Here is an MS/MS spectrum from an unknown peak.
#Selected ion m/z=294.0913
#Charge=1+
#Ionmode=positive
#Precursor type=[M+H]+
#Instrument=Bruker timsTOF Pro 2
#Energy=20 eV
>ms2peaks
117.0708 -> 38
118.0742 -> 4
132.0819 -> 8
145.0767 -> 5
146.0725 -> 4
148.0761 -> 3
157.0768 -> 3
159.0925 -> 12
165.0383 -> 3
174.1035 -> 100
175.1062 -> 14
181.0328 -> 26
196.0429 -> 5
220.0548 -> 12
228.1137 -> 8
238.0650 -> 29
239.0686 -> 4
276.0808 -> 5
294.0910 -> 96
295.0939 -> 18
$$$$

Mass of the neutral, [M+H]+ basis: 294.0913 - 1.0073 = 293.0840 Da
Within 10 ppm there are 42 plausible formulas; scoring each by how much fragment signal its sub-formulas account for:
C13H15N3O3S +2.1 ppm, 93%
C10H19ClF3NOS +4.2 ppm, 80%
C9H14F2N5O2P -4.4 ppm, 80%
C9H19F3NO2PS +4.8 ppm, 82%
C8H15F4N3O2S +6.5 ppm, 89%
Formula C13H15N3O3S matches the most product ion signal (+2.1 ppm, 8 rings plus double bonds).
MS2 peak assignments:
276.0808 C13H14N3O2S+, loss of water (H2O)
238.0650 C10H12N3O2S+, loss of C3H4O
220.0548 C10H10N3OS+, loss of C3H6O2
196.0429 C9H10NO2S+, loss of C4H6N2O
181.0328 C9H9O2S+, loss of C4H7N3O
165.0383 C9H9OS+, loss of C4H7N3O2
117.0708 C9H9+, loss of C4H7N3O3S
Final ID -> c1(S(=O)(=O)Nc2noc(CC)n2)ccc2c(c1)CCC2 | C13H15N3O3S
